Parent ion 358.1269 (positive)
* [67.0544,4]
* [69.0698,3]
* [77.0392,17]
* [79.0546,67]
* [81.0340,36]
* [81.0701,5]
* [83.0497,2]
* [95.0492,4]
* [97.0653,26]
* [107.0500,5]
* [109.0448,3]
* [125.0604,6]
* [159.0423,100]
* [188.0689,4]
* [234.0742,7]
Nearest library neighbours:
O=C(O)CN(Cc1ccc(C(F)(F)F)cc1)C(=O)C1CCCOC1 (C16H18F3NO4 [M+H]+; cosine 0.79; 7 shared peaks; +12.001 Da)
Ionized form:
[M+H]+
Suggest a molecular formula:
C17H18F3NO4
Structure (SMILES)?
c1cc(CN(CC(=O)O)C(=O)C2CC3CCC2O3)ccc1C(F)(F)F
Instrument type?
Bruker timsTOF Pro 2
CE:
40 eV
Collision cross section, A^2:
178.3
